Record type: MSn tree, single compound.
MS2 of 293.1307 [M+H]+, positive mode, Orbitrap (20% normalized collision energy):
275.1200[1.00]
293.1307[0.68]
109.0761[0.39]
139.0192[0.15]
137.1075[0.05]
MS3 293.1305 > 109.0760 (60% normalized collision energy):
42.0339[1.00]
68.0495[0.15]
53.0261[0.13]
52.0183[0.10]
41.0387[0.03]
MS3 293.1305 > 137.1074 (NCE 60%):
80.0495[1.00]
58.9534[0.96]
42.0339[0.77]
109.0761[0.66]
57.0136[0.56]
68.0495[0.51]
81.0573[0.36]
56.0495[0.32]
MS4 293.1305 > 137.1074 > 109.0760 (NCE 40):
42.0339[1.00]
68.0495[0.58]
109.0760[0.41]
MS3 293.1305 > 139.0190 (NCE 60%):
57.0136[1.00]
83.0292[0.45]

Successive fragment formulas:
C15H18FN2O3+ -(C9H9FO3)-> C6H9N2+
C15H18FN2O3+ -(C7H5FO3)-> C8H13N2+ -(C2H4)-> C6H9N2+
C15H18FN2O3+ -(C8H14N2O)-> C7H4FO2+
So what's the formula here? C15H17FN2O3. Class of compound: Benzene and substituted derivatives / Benzoic acids and derivatives. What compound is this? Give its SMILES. Cc1n[nH]c(C)c1CCCOc1cc(C(=O)O)ccc1F. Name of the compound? Acoramidis.
